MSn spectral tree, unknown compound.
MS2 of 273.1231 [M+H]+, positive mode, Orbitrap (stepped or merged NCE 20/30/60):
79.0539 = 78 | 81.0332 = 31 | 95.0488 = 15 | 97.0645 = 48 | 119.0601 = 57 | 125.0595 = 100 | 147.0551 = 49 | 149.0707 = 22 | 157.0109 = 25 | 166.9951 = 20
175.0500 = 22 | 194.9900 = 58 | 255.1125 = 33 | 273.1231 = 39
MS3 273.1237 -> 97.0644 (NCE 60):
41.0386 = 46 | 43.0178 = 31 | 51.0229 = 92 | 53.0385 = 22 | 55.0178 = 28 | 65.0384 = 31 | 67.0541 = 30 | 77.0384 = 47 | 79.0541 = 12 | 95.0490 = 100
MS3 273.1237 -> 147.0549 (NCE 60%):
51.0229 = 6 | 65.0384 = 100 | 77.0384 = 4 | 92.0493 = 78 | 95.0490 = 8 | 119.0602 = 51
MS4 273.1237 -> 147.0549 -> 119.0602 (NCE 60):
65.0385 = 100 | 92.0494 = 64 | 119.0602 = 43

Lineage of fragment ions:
C15H17N2O3+ -(C9H8N2O2)-> C6H9O+
C15H17N2O3+ -(C7H10O2)-> C8H7N2O+ -(CO)-> C7H7N2+
Which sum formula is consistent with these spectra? C15H16N2O3
Proposed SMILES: c1cccc2c1NC(=O)CN2C(=O)C1CC2CCC1O2
